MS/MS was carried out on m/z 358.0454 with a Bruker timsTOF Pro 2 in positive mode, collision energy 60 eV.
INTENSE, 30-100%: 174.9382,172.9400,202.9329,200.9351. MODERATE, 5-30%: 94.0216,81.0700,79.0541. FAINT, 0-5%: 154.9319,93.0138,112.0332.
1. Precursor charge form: [M+H]+
2. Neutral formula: C15H17BrFNO3
3. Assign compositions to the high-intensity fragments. 200.9351 C7H3BrFO+; 172.9400 C6H3BrF+; 94.0216 C6H3F+
4. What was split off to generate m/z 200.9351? C8H15NO2
5. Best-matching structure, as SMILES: COC(=O)C1(NC(=O)c2cc(F)cc(Br)c2)CCCCC1
